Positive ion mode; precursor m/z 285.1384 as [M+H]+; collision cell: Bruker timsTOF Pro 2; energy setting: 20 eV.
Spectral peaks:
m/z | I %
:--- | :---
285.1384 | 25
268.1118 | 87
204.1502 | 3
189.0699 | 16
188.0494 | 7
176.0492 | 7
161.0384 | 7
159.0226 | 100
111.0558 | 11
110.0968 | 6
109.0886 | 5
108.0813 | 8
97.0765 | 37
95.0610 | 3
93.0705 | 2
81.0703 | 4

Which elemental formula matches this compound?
C12H20N4O2S
Elucidated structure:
Cc1cnn(C)c1S(=O)(=O)N1CC(N)C2(CCC2)C1
